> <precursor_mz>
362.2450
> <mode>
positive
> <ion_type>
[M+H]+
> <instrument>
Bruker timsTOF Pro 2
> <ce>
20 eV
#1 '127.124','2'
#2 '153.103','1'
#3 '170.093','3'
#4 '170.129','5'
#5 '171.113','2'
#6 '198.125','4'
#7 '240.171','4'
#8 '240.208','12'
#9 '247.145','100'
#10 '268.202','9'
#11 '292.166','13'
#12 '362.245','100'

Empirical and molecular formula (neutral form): C20H31N3O3. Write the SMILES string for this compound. CCC(C)(C)NC(=O)C(C)N1CCCN(C(=O)Oc2ccccc2)CC1.
